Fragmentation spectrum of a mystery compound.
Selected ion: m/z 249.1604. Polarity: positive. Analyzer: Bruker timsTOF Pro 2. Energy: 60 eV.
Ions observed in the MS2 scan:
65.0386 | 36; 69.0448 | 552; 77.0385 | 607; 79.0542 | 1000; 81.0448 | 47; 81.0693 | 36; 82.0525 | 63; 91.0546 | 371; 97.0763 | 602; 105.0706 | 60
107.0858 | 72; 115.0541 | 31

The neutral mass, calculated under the [M+H]+ assumption, is 249.1604 - 1.0073 = 248.1531 Da.
Mass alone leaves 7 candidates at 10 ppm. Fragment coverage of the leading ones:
C7H20N8S -0.2 ppm, 67%
C14H20N2O2 +2.6 ppm, 100%
C7H17FN8O +8.8 ppm, 72%
Consensus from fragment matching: C14H20N2O2 (+2.6 ppm error, RDBE 6).
Diagnostic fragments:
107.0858 C8H11+, loss of C6H10N2O2
105.0706 C8H9+, loss of C6H12N2O2
97.0763 C5H9N2+, loss of C9H12O2
91.0546 C7H7+, loss of C7H14N2O2
82.0525 C4H6N2+, loss of C10H15O2
81.0448 C4H5N2+, loss of C10H16O2
79.0542 C6H7+, loss of C8H14N2O2
77.0385 C6H5+, loss of C8H16N2O2
69.0448 C3H5N2+, loss of C11H16O2
Substructure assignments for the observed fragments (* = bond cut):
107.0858 *C1(*)CC2CCC(C2)C1
105.0706 *C1(*)CC2CCC(C2)C1
97.0763 *n1cc(CC)cn1
82.0525 *Cc1cnn(*)c1
In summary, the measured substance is C(C)c1cnn(C2(C(=O)O)CC3CCC(C3)C2)c1, of composition C14H20N2O2.
Isomers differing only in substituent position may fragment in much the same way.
